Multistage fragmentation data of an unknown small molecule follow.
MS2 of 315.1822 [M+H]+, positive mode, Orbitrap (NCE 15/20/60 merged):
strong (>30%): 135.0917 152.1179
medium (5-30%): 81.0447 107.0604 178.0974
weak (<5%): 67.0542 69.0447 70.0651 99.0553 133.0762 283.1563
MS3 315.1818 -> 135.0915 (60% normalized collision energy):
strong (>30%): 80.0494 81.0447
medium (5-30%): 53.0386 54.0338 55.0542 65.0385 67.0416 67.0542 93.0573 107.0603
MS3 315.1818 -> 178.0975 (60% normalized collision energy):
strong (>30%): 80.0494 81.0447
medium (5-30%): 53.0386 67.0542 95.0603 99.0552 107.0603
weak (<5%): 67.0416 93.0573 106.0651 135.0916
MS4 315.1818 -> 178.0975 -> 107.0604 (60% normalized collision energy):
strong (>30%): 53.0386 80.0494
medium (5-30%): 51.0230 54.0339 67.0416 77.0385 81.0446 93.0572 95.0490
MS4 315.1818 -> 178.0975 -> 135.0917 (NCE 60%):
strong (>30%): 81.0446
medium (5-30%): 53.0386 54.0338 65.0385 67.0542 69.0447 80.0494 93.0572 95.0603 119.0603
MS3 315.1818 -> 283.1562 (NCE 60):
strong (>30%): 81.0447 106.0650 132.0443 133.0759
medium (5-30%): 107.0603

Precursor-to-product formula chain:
C17H23N4O2+ -(C9H12N2O2)-> C8H11N2+
C17H23N4O2+ -(C8H11NO)-> C9H12N3O+ -(C3H5NO)-> C6H7N2+
C17H23N4O2+ -(C8H11NO)-> C9H12N3O+ -(CHNO)-> C8H11N2+
C17H23N4O2+ -(CH4O)-> C16H19N4O+
1. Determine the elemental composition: C17H22N4O2
2. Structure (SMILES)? C1CCCN(C(=O)Nc2cccc(COC)c2)C1c1ccn[nH]1
